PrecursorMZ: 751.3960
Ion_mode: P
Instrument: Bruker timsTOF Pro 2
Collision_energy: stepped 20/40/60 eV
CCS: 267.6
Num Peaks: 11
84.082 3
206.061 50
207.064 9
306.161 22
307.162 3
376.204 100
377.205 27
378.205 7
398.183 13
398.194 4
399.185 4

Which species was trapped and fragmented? [2M+H]+. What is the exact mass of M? 375.1947. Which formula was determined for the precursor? C46H51N6O4+. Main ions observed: 376.204 C23H26N3O2+, 306.161 C19H20N3O+, 206.061 C14H8NO+. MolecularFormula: C23H25N3O2. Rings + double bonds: 13. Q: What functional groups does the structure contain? amide; nitrile; benzene ring; piperidine. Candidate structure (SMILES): C1CC(NC(=O)c2ccccc2-c2ccccc2C#N)CCN1C(=O)C(C)C.
